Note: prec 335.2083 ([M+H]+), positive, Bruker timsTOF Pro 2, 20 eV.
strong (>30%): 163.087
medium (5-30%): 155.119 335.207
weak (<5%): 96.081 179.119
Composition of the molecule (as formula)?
C17H26N4O3
What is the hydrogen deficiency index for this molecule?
7
Proposed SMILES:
n1cc(C(=O)N2CCCC(O)(CC(=O)NC)C2)ccc1NC(C)C
